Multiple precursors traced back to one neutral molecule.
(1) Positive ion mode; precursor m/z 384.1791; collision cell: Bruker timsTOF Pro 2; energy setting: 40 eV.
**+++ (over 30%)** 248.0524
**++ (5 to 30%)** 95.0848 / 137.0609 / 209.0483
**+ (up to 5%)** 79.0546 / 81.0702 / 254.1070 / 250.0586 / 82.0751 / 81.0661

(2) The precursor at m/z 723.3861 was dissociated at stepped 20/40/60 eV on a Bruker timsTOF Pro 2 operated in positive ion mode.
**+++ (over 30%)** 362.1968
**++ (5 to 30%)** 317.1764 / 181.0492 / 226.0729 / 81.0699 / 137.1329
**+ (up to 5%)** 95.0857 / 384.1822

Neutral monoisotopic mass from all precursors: 361.1899 from 384.1791 as [M+Na]+; 361.1894 from 723.3861 as [2M+H]+.
1. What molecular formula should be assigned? C20H27NO5
2. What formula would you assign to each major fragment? from the [2M+H]+ precursor, 362.1968 C20H28NO5+; 317.1764 C19H25O4+; 226.0729 C10H12NO5+; 181.0492 C9H9O4+; 81.0699 C6H9+
3. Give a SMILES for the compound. COc1cc(C(=O)OC2CC3CC(C2C)C3(C)C)ccc1OCC(N)=O
